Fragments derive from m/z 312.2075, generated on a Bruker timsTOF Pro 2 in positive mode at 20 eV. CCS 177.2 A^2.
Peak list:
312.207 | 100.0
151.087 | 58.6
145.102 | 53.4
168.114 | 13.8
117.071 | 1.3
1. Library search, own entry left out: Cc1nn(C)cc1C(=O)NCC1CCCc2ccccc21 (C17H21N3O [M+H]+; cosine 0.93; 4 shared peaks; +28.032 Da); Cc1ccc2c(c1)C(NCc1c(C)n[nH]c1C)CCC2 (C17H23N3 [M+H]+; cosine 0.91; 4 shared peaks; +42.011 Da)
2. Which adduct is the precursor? [M+H]+
3. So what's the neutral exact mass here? 311.1998
4. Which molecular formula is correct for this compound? C19H25N3O
5. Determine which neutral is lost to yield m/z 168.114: C11H12
6. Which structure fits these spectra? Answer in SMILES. CC(C)c1cc(C(=O)NCC2CCCc3ccccc32)nn1C
